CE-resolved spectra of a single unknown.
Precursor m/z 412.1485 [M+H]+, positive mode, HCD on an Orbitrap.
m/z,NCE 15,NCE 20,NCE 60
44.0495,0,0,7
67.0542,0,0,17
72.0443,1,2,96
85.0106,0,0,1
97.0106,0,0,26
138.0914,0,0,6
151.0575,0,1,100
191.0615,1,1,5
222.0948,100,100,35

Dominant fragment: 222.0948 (C12H16NOS+) at low energy, 151.0575 (C9H11S+) at high energy.
- Annotate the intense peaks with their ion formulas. 222.0948 C12H16NOS+; 151.0575 C9H11S+; 97.0106 C5H5S+; 72.0443 C3H6NO+; 67.0542 C5H7+
- Candidate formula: C22H22FN3O2S
- SMILES: O=C(NCCOc1ccc(-c2ccc(F)cc2)nn1)C1(c2cccs2)CCCC1
